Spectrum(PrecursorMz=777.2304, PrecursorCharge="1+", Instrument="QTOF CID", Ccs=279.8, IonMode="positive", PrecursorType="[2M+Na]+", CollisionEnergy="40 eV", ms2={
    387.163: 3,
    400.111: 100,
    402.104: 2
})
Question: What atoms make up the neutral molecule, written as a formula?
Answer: C18H20FN3O3S
Question: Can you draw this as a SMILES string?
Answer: CC(=O)Nc1ccc(S(=O)(=O)N2CCN(c3ccccc3F)CC2)cc1
